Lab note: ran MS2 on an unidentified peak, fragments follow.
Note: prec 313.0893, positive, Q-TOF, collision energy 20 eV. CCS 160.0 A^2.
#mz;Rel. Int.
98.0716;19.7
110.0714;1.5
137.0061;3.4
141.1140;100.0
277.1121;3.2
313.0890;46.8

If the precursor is [M+H]+, then M = 313.0893 - 1.0073 = 312.0820 Da.
Mass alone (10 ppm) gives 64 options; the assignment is C13H17ClN4OS, error +2.8 ppm, RDBE 7.
Working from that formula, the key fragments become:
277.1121 C13H17N4OS+, loss of hydrogen chloride (ClH)
141.1140 C6H13N4+, loss of C7H5ClOS
137.0061 C7H5OS+, loss of C6H13ClN4
98.0716 C4H8N3+, loss of C9H10ClNOS
So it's Cc1nnc(CN(C)C(=O)CCc2ccc(Cl)s2)n1C, which fits C13H17ClN4OS.
